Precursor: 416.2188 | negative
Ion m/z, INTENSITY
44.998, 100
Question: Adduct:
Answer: [M+HCOO]-
Question: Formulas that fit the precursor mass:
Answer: C21H29N3O3 (-0.8 ppm), C12H31FN7O3P (-1.1 ppm), C14H34FN5OS2 (+4.6 ppm); 19 CHNOPSFCl formulas within 5 ppm
Question: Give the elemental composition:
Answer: C21H29N3O3
Question: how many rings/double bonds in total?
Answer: 9
Question: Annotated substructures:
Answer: amide, alcohol, benzene ring, imidazole
Question: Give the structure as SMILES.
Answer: Cc1nc2c(n1CCO)CCC(NC(=O)Cc1cccc(OC(C)C)c1)C2
Question: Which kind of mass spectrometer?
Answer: Orbitrap ID-X
Question: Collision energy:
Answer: NCE 60
